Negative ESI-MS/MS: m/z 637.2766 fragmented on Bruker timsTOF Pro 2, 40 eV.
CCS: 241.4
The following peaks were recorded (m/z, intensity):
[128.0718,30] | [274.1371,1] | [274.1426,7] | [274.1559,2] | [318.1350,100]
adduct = [2M-H]-
formula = C17H21NO5
fragments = 318.1350 C17H20NO5-, 274.1426 C16H20NO3-, 128.0718 C6H10NO2-
smiles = C(=O)(CCc1ccc2c(c1)OCCO2)N1CCCC(C(=O)O)C1
